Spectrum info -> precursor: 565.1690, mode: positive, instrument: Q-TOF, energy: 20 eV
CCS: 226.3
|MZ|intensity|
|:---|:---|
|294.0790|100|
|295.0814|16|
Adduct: [2M+Na]+
Neutral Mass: 271.0892
Formula: C13H13N5S
